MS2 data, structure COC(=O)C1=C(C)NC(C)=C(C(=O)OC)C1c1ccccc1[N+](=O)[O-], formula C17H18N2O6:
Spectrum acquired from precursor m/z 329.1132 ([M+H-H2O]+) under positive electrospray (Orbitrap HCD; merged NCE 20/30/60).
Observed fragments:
+++ (> 30 %)	268.0965 [C16H14NO3+] / 270.0998 [C15H14N2O3+] / 284.0917 [C16H14NO4+] / 329.1132 [C17H17N2O5+]
++ (5–30 %)	152.0494 / 153.0699 / 180.0809 / 193.0761 / 196.0758 / 208.0758 / 221.0710 / 224.0706 [C14H10NO2+] / 225.0785 [C14H11NO2+] / 236.0706 [C15H10NO2+] / 252.0655 [C15H10NO3+] / 253.0970 [C15H13N2O2+] / 254.1048 [C15H14N2O2+]
+ (≤ 5 %)	168.0809 / 190.0652 / 197.0836
